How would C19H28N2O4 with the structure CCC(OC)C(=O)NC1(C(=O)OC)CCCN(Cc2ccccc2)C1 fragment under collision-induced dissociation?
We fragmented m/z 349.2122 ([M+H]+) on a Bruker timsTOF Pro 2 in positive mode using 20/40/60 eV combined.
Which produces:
[349.2129, 100];
[289.1915, 9];
[242.1389, 3];
[232.1337, 11];
[170.0815, 2];
[91.0543, 89];
[73.0648, 3];
[65.0387, 2]
Collision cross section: 184.8
